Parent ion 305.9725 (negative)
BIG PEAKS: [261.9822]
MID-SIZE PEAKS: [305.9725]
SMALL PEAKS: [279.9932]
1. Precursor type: [M-H]-
2. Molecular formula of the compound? C14H7Cl2NO3
3. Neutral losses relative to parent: CO2 (carbon dioxide) to 261.9822
4. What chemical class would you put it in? Oxazoles
5. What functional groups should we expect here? carboxylic acid, benzene ring, aryl chloride
6. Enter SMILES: O=C(O)c1ccc2nc(-c3cc(Cl)cc(Cl)c3)oc2c1
7. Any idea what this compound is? Tafamidis
8. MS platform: Orbitrap ID-X
9. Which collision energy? NCE 30
